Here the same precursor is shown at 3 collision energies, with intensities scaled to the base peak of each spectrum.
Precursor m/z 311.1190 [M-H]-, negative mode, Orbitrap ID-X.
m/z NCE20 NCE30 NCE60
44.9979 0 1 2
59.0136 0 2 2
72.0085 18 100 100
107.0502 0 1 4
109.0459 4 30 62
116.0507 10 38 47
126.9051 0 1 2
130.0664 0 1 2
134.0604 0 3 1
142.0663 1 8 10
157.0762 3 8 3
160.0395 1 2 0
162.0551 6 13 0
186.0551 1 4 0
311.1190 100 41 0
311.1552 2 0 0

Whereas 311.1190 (C18H16FN2O2-) is the most intense fragment under gentle conditions, 72.0085 (C2H2NO2-) prevails under harsh ones.
1. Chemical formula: C18H17FN2O2
2. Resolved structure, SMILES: O=C(O)C(Cc1c[nH]c2ccccc12)NCc1ccccc1F
3. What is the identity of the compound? N-(2-fluorobenzyl)tryptophan
